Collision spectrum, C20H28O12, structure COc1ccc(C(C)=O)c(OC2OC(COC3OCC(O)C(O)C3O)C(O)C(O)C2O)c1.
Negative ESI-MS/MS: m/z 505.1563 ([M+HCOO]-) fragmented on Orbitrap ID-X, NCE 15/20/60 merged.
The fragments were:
high (> 30 %) at m/z 165.0548; 293.0869.
mid (5–30 %) at m/z 149.0448; 150.0314.
low (≤ 5 %) at m/z 59.0132; 71.0133; 89.0238; 122.0366; 131.0342.
